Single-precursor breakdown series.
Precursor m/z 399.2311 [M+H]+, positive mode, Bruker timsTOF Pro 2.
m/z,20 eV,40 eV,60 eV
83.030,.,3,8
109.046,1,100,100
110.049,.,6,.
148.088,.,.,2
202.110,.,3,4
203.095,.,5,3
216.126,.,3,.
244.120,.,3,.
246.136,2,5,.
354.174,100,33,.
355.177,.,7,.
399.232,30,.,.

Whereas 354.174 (C19H21FN5O+) is the most intense fragment under gentle conditions, 109.046 (C7H6F+) prevails under harsh ones.
Fragments: 354.174 C19H21FN5O+, 109.046 C7H6F+
Formula: C21H27FN6O
Smiles: Cc1nn(C)c(C)c1-c1cc(C(=O)N(CCN(C)C)Cc2ccc(F)cc2)[nH]n1
